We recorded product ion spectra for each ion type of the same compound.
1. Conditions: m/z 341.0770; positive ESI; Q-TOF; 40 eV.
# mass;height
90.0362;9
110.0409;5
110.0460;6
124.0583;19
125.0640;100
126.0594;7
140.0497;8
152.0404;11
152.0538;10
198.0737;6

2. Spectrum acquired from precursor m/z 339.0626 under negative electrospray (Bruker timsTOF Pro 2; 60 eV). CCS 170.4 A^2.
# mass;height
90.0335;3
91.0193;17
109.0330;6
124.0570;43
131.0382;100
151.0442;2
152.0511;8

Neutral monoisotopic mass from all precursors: 340.0697 from 341.0770 as [M+H]+; 340.0699 from 339.0626 as [M-H]-.
- Assigned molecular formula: C15H14F2N2O3S
- Which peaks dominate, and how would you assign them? from the [M-H]- precursor, 131.0382 C8H5NO-, 124.0570 C7H7FN-
- What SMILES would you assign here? CC(=O)Nc1cc(S(=O)(=O)Nc2cc(F)ccc2C)ccc1F
